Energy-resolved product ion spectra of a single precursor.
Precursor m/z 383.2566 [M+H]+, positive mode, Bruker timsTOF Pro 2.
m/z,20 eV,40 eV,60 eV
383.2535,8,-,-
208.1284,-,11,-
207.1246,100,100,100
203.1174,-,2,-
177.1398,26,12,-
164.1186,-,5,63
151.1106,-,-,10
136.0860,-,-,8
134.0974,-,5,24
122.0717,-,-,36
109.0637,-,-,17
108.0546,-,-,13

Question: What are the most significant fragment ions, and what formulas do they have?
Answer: 207.1246 C10H15N4O+; 177.1398 C11H17N2+; 164.1186 C9H14N3+; 134.0974 C9H12N+; 122.0717 C6H8N3+; 108.0546 C5H6N3+
Question: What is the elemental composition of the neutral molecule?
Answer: C21H30N6O
Question: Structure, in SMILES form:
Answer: CN1CCN(C(=O)NCCc2nnc3n2CCCCC3)C(c2ccccc2)C1
